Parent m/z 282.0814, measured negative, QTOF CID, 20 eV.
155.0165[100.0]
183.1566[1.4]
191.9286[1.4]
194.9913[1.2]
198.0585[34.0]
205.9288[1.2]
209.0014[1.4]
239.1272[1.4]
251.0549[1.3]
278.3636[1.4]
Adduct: [M-H]-
Neutral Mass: 283.0878
Formula: C13H17NO4S
Fragments: 198.0585 C9H12NO2S-
Smiles: Cc1cc(C(=O)N2CCOC(CC(=O)O)C2)c(C)s1
